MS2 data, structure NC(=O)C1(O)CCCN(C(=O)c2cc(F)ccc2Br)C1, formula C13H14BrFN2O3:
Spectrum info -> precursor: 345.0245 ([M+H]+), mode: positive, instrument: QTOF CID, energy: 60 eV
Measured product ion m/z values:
[
201.937, int 2
200.939, int 69
172.941, int 100 C6H3BrF+
94.021, int 14 C6H3F+
]
